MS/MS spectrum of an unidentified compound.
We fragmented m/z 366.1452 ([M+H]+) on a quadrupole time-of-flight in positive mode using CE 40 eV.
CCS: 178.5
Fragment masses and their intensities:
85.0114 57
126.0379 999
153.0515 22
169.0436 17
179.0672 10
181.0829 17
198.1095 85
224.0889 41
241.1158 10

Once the [M+H]+ adduct is accounted for, M = 366.1452 - 1.0073 = 365.1379 Da.
formula_candidates=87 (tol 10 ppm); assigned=C18H21F2N3OS; error=+1.6 ppm; rdbe=9
Explained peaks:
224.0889 C12H12F2NO+, loss of C6H10N2S
198.1095 C11H14F2N+, loss of C7H8N2OS
Pretty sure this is c1cc(C2CCCN(C(=O)NC(C)c3csc(C)n3)C2)cc(F)c1F - formula checks out as C18H21F2N3OS.
